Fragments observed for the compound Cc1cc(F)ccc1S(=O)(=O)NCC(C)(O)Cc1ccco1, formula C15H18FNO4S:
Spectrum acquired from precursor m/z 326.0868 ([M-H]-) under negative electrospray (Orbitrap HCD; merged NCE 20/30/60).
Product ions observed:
#m/z	relative abundance	label
63.9619	3	O2S-
64.9697	6	HO2S-
81.0339	3	C5H5O-
109.0452	52	C7H6F-
124.0561	2
173.0069	51
188.0177	17
226.0333	2
244.0439	100	C13H10NO2S-
308.0754	6	C15H15FNO3S-
326.0859	88	C15H17FNO4S-
